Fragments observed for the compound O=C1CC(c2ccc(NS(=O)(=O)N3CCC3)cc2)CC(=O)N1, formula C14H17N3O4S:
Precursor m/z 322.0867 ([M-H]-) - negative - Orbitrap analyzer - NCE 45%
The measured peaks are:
s (>30%): m/z 202.0741 [C11H10N2O2-] / 117.0579 [C8H7N-] / 203.0819 [C11H11N2O2-] / 201.0663 [C11H9N2O2-]
m (5-30%): m/z 77.9650 [NO2S-] / 118.0657 [C8H8N-] / 160.0636 [C9H8N2O-] / 161.0714 [C9H9N2O-] / 280.0756 [C12H14N3O3S-] / 294.0549 [C12H12N3O4S-]
w (<5%): m/z 237.0696 [C11H13N2O2S-] / 41.9981 [CNO-] / 322.0860 [C14H16N3O4S-] / 116.0501 [C8H6N-] / 266.0360 [C11H10N2O4S-] / 143.0371 / 144.0450
